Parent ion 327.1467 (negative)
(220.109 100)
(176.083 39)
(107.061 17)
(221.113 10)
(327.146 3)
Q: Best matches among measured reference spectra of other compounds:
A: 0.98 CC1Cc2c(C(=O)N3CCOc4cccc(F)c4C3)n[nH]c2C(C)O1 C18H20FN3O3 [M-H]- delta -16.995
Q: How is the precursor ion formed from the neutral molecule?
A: [M-H]-
Q: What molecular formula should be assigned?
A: C17H20N4O3
Q: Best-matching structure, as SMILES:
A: CC1Cc2c(C(=O)N3CCOc4cccnc4C3)n[nH]c2C(C)O1
Q: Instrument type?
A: Bruker timsTOF Pro 2
Q: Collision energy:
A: stepped 20/40/60 eV
Q: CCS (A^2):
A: 260.1
